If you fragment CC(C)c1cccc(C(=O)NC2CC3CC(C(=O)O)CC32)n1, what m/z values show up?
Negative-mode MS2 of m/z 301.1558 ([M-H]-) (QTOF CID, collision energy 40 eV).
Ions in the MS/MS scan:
189.103 100 [C11H13N2O-] | 162.092 37 [C10H12NO-] | 257.163 6 | 301.159 2 [C17H21N2O3-]
Collision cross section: 179.6
